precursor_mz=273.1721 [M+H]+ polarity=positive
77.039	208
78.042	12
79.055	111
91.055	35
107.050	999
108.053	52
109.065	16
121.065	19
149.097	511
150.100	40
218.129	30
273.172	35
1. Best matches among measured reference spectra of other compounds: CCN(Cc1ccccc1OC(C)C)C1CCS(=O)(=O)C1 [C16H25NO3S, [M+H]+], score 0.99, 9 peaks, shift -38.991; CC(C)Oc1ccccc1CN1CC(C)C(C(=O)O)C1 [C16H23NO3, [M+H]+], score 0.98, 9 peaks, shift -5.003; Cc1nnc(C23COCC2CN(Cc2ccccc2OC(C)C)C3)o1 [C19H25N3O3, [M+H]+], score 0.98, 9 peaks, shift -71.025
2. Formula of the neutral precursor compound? C15H20N4O
3. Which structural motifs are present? tertiary amine, benzene ring
4. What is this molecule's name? 1-(1-{[2-(propan-2-yloxy)phenyl]methyl}azetidin-3-yl)-1H-1,2,3-triazole
5. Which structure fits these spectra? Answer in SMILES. CC(C)Oc1ccccc1CN1CC(n2ccnn2)C1
6. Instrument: Bruker timsTOF Pro 2
7. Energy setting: 20/40/60 eV combined
8. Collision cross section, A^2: 164.4
